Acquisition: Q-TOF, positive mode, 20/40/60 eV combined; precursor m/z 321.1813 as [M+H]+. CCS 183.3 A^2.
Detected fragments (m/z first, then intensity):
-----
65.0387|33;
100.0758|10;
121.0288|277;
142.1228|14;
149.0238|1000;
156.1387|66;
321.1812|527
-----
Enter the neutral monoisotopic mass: 320.1736
Calculated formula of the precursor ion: C17H25N2O4+
Assigned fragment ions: 156.1387 C9H18NO+, 149.0238 C8H5O3+, 121.0288 C7H5O2+
Q: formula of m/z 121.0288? C7H5O2+
Loss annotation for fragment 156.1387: C8H7NO3
Give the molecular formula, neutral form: C17H24N2O4
How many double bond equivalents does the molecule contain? 7
Which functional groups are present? amide, tertiary amine, benzene ring, morpholine
Propose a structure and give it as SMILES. CC(C)CN1CCOC(CNC(=O)c2ccc3c(c2)OCO3)C1
